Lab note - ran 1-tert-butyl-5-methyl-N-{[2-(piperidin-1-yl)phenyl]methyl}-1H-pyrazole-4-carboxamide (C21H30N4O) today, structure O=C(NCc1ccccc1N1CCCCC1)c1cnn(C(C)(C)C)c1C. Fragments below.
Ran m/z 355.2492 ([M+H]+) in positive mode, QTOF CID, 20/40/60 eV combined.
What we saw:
(109.0400,47)
(118.0658,12)
(131.0738,5)
(146.0971,15)
(162.1284,25)
(165.1029,8)
(174.1287,100)
(355.2500,88)
CCS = 192.3
